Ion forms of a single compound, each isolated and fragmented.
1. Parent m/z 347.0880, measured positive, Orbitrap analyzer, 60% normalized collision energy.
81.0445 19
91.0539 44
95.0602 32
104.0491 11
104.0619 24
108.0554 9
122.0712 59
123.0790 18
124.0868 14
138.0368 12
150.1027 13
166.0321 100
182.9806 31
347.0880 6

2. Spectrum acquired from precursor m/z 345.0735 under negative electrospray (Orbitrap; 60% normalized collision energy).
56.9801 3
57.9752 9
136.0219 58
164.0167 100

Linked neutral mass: 346.0807 from 347.0880 as [M+H]+, 346.0808 from 345.0735 as [M-H]-
What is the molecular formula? C17H18N2O2S2. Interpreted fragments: from the [M+H]+ precursor, 182.9806 C7H5NOS2+; 166.0321 C8H8NOS+; 138.0368 C7H8NS+; 104.0491 C7H6N+; 91.0539 C7H7+. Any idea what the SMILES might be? COC(=O)c1c(NC(=S)NCc2ccccc2)sc2c1CCC2.
